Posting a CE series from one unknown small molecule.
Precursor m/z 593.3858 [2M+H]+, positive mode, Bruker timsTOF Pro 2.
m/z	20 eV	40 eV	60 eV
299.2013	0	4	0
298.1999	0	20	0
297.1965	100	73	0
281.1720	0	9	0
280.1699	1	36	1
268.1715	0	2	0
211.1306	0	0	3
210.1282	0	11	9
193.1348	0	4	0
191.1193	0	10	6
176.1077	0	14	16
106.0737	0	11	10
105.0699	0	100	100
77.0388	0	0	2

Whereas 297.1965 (C19H25N2O+) is the most intense fragment under gentle conditions, 105.0699 (C8H9+) prevails under harsh ones.
- Which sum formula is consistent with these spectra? C19H24N2O
- Structure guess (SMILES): CCCC(=O)Nc1cccc(CNCc2ccc(C)cc2)c1
